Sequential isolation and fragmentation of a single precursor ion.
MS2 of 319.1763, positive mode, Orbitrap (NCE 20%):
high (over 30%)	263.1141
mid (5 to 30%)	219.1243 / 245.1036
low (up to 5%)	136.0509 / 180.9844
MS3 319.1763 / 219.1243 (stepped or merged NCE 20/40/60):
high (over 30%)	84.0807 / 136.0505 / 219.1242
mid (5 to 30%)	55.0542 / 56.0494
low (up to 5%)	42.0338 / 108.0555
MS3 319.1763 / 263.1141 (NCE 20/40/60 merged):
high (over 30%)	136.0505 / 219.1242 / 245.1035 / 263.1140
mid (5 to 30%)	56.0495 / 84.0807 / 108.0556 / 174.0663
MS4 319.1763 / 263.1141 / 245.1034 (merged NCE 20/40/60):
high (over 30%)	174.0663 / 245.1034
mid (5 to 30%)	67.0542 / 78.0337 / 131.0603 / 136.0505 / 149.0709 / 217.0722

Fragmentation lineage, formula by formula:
C16H23N4O3+, minus C5H8O2 gives C11H15N4O+
C16H23N4O3+, minus C4H8 gives C12H15N4O3+, minus H2O gives C12H13N4O2+
How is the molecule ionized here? [M+H]+
Write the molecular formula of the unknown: C16H22N4O3
What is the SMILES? CC(C)(C)OC(=O)N1CCC(n2c(=O)[nH]c3ncccc32)CC1
